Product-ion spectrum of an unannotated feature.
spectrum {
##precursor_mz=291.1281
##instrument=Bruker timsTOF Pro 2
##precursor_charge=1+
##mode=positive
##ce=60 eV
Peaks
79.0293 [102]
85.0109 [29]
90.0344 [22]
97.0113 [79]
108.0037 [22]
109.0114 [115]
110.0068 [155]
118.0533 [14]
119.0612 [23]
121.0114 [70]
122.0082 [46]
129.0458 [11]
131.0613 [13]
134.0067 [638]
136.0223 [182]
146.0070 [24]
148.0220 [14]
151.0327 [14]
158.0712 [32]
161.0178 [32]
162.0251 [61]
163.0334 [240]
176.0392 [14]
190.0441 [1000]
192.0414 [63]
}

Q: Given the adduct [M+H]+, what is the neutral mass? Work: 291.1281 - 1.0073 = 290.1208 Da.
Only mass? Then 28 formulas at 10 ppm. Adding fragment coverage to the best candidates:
C14H18N4OS +2.4 ppm, 92%
C13H20ClFN2O2 +3.8 ppm, 48%
C12H20FN2O3P +4.4 ppm, 50%
A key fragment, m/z 85.0109, matches C4H5S+ derived from C14H18N4OS and has no counterpart in C12H20FN2O3P.
Looks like C14H18N4OS is the answer: fragments fit, +2.4 ppm, RDBE 8.
How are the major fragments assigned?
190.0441 C9H8N3S+, loss of C5H11NO
163.0334 C8H7N2S+, loss of C6H12N2O
162.0251 C8H6N2S+, loss of C6H13N2O
161.0178 C8H5N2S+, loss of C6H14N2O
79.0293 C4H3N2+, loss of C10H16N2OS
Portions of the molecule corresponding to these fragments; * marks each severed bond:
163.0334 *c1cc(-c2cccs2)ncn1
162.0251 *c1cc(-c2cccs2)ncn1
161.0178 *c1cc(-c2cccs2)ncn1
79.0293 *c1cc(*)ncn1
Structure: CC(C)CN(CC(N)=O)c1cc(-c2cccs2)ncn1 (C14H18N4OS).
